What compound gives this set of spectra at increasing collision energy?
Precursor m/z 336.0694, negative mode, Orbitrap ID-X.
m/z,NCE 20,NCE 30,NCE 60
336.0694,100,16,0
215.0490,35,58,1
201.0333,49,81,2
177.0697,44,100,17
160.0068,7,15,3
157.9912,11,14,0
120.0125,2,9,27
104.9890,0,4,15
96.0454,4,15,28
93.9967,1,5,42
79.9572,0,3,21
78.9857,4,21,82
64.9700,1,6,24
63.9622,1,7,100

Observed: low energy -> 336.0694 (C11H18N3O5S2-) base peak; high energy -> 63.9622 (O2S-) base peak.
Q: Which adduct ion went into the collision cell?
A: [M-H]-
Q: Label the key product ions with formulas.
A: 215.0490 C8H11N2O3S-; 201.0333 C7H9N2O3S-; 177.0697 C6H13N2O2S-; 160.0068 C5H6NO3S-; 157.9912 C5H4NO3S-; 120.0125 C3H6NO2S-; 104.9890 C2H3NO2S-; 96.0454 C5H6NO-
Q: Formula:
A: C11H19N3O5S2
Q: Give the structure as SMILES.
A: Cc1cc(CS(=O)(=O)N2CCN(S(C)(=O)=O)C(C)C2)on1
